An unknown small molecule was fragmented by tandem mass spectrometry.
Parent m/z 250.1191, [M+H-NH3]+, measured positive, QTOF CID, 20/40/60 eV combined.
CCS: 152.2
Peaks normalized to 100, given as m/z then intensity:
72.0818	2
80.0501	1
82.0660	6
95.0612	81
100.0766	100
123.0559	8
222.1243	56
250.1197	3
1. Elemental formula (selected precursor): C12H16N3O3+
2. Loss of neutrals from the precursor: CO (carbon monoxide) to 222.1243
3. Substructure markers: 100.0766 = methylene-morpholinium
4. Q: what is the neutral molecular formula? C12H18N4O3
5. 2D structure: CC1OCCN(C(=O)Cc2cnn(C)c2)C1C(N)=O
